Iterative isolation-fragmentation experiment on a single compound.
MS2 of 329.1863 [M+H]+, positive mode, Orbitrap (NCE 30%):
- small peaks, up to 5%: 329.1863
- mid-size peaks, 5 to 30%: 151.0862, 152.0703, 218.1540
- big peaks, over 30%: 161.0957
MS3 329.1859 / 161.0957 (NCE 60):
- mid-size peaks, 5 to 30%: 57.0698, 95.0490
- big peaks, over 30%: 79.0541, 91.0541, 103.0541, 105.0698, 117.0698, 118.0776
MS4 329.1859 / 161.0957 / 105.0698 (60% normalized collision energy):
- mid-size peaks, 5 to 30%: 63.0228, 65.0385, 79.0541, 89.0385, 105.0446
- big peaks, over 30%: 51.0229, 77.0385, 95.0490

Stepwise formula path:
C19H25N2O3+, minus C8H12N2O2 gives C11H13O+, minus C3H4O gives C8H9+
Formula	C19H24N2O3
Smiles	N(CCCNC(=O)c1ccco1)C(=O)c1ccc(C(C)(C)C)cc1
